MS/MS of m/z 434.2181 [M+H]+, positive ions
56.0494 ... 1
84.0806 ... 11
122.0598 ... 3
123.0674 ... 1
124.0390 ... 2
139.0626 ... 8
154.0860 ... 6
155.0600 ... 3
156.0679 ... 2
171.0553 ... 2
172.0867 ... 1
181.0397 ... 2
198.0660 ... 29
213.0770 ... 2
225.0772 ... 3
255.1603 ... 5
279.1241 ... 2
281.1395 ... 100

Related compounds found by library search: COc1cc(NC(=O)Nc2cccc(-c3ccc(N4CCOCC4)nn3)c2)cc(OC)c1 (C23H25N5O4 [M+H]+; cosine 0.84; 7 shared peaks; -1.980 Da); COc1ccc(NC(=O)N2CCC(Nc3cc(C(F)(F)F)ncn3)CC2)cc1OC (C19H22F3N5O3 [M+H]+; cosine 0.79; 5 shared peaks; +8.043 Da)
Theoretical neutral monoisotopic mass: 433.2114
So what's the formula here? C24H27N5O3
Top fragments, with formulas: 281.1395 C16H17N4O+, 198.0660 C11H8N3O+, 84.0806 C5H10N+
What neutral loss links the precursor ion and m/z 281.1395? C8H11NO2
Which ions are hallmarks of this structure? 84.0806 = tetrahydropyridinium (piperidine type)
List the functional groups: methoxy, urea, benzene ring, piperidine
What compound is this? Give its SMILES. c1(OC)ccc(NC(=O)Nc2cccc(-c3ccc(N4CCCCC4)nn3)c2)c(OC)c1
Compound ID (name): 3-(2,4-DIMETHOXYPHENYL)-1-{3-[6-(PIPERIDIN-1-YL)PYRIDAZIN-3-YL]PHENYL}UREA
Which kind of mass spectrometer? Orbitrap ID-X
Collision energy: NCE 60
